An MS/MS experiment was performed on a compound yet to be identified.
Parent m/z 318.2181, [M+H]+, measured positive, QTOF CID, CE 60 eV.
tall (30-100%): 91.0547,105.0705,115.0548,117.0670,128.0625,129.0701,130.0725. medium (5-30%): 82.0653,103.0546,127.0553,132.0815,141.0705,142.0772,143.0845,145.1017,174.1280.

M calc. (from [M+H]+): 318.2181 - 1.0073 = 317.2108 Da
Mass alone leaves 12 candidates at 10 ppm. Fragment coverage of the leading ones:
C18H27N3O2 +1.6 ppm, 91%
C11H24FN9O +6.4 ppm, 54%
C16H26F3N3 +9.3 ppm, 42%
C13H25F2N7 -9.9 ppm, 55%
Unlike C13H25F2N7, C18H27N3O2 can explain m/z 117.0670, namely as C4H9N2O2+.
The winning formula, C18H27N3O2, shows a +1.6 ppm deviation and RDBE 7.
Fragment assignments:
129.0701 C10H9+, loss of C8H19N3O2
128.0625 C10H8+, loss of C8H20N3O2
117.0670 C4H9N2O2+, loss of C14H19N
115.0548 C9H7+, loss of C9H21N3O2
91.0547 C7H7+, loss of C11H21N3O2
Our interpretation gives 4-(aminomethyl)-N-[(oxolan-2-yl)methyl]-4-phenylpiperidine-1-carboxamide (C18H27N3O2): c1ccc(C2(CN)CCN(C(=O)NCC3CCCO3)CC2)cc1
